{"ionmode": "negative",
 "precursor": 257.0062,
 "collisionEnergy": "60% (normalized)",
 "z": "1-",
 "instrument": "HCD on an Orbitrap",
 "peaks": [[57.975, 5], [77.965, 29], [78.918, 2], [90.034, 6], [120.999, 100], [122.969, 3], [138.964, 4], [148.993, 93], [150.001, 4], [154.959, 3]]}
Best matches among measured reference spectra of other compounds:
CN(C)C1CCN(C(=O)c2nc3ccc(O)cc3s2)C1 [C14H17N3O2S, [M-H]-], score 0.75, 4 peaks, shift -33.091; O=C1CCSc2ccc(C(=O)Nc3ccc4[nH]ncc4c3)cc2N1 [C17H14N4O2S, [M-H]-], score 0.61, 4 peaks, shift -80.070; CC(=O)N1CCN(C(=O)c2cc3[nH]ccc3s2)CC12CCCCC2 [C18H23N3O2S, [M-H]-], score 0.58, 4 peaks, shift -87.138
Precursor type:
[M-H]-
Determine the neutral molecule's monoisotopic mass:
258.0133
Formula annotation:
C9H10N2O3S2
Q: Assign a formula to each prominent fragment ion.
150.001 C7H4NOS-; 120.999 C6H3NS-; 77.965 NO2S-
So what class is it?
Organoheterocyclic compounds / Benzothiazoles
Propose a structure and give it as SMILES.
CCOc1ccc2nc(S(N)(=O)=O)sc2c1
Putative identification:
ethoxzolamide
